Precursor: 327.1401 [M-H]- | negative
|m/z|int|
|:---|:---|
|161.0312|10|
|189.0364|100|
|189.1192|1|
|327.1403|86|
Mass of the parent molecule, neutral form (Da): 328.1470
Molecular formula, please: C16H20N6S
Assign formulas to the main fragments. 189.0364 C9H7N3S-
What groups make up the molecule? thioether; benzene ring
Inferred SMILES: c1(-c2ccc(C)cc2)nnc(SCc2nnc(C)n2CCC)[nH]1
Compound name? 3-methyl-5-({[5-(4-methylphenyl)-4H-1,2,4-triazol-3-yl]sulfanyl}methyl)-4-propyl-4H-1,2,4-triazole
Instrument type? Bruker timsTOF Pro 2
CE: 20 eV
Collision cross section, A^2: 182.5
